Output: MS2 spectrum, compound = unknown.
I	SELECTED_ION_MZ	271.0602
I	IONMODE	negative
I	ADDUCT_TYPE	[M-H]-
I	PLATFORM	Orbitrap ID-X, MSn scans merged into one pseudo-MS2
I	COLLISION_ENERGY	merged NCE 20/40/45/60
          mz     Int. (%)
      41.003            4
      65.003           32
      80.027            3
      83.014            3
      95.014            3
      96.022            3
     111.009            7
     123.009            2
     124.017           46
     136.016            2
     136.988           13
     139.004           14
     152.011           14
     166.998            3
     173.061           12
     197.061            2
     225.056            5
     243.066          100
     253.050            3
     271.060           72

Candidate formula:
C15H12O5
Which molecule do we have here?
(2S)-dihydrobaicalein
What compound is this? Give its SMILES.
O=C1CC(c2ccccc2)Oc2cc(O)c(O)c(O)c21
